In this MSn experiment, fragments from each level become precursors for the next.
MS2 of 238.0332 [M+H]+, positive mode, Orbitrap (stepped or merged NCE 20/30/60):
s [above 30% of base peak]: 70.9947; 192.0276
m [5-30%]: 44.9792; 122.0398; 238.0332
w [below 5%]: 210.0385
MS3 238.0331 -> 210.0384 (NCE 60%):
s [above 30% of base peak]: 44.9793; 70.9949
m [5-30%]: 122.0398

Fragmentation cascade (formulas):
C11H9FNO2S+ -(CO)-> C10H9FNOS+
Q: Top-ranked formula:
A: C11H8FNO2S
Q: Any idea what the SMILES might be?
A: c1(F)ccccc1-c1nc(CC(=O)O)cs1
